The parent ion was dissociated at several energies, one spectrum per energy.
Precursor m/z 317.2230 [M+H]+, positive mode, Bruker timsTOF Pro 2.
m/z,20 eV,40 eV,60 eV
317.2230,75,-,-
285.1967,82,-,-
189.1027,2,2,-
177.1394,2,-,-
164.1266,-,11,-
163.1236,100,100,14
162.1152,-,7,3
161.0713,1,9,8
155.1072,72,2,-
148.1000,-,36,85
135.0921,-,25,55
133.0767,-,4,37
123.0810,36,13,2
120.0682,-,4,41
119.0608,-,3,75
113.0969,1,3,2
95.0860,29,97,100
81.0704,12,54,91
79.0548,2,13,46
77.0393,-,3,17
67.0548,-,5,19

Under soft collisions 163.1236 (C10H15N2+) leads; under hard collisions 95.0860 (C7H11+) leads.
{"fragments": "285.1967 C18H25N2O+; 163.1236 C10H15N2+; 155.1072 C9H15O2+; 148.1000 C9H12N2+; 135.0921 C8H11N2+; 133.0767 C8H9N2+; 123.0810 C8H11O+; 120.0682 C7H8N2+", "formula": "C19H28N2O2", "smiles": "C1CCN(C)c2ccccc2N1C(=O)CC1CCCC(OC)C1"}
